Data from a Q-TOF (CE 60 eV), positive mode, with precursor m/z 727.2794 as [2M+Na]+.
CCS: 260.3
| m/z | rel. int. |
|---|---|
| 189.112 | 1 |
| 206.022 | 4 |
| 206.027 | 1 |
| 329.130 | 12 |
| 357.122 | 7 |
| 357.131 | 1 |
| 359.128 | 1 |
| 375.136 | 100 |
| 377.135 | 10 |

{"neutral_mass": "352.1457", "formula": "C17H24N2O4S", "smiles": "O=C(O)C1CC2CCCCC2N1CCNS(=O)(=O)c1ccccc1"}
